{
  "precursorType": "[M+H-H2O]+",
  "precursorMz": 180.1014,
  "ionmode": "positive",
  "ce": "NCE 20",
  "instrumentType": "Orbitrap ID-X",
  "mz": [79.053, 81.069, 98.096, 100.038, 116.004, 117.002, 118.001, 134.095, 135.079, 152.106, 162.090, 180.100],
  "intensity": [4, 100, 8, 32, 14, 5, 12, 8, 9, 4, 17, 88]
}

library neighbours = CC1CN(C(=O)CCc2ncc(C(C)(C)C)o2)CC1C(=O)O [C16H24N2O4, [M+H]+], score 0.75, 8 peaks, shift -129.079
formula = C10H15NO3
precursor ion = C10H14NO2+
fragments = 162.090 C10H12NO+, 152.106 C9H14NO+, 135.079 C9H11O+, 134.095 C9H12N+, 98.096 C6H12N+
groups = carboxylic acid
smiles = CC(C)(C)c1cnc(CCC(=O)O)o1
